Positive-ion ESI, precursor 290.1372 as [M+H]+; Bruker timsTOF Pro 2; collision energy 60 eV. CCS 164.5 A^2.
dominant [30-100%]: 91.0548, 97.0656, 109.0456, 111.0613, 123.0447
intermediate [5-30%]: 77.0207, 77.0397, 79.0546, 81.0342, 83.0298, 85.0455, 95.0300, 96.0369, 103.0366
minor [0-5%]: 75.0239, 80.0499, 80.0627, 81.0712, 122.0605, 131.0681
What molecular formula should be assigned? C14H18F3NO2. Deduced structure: Cc1cc(C(=O)NC2CCCC(C(F)(F)F)C2)c(C)o1.
